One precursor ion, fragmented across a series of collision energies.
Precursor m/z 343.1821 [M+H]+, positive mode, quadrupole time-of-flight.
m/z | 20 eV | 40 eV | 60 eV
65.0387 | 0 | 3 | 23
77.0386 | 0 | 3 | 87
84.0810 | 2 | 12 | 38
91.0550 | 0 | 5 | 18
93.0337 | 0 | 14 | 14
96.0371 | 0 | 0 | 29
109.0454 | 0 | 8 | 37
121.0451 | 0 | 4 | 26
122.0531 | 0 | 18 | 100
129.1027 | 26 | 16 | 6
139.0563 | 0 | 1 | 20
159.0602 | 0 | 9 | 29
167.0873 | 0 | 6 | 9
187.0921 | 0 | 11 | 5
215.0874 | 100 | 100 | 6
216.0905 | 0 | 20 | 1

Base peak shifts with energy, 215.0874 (C14H12FO+) first, then 122.0531 (C8H7F+) at the top of the ramp.
- For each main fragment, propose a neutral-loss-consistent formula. 215.0874 C14H12FO+; 187.0921 C13H12F+; 159.0602 C11H8F+; 139.0563 C8H8FO+; 129.1027 C6H13N2O+; 122.0531 C8H7F+; 121.0451 C8H6F+; 109.0454 C7H6F+
- Neutral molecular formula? C20H23FN2O2
- Give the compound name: 3-{[1-(3-fluoro-4-phenoxyphenyl)ethyl]amino}-1-methylpiperidin-2-one
- In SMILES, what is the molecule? CC(NC1CCCN(C)C1=O)c1ccc(Oc2ccccc2)c(F)c1
